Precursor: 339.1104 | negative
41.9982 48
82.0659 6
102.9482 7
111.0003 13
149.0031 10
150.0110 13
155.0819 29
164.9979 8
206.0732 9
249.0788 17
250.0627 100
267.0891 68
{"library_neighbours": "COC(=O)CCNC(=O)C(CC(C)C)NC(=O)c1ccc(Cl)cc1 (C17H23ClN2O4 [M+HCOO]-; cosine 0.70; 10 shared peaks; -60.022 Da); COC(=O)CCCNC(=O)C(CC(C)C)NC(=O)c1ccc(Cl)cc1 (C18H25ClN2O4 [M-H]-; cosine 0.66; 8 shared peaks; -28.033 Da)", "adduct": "[M-H]-", "neutral_mass": "340.1190", "formula": "C16H21ClN2O4", "smiles": "CC(C)CC(NC(=O)c1ccc(Cl)cc1)C(=O)NCCC(=O)O", "instrument": "Orbitrap ID-X, MSn scans merged into one pseudo-MS2", "collision_energy": "NCE 20/30/40/60 merged"}
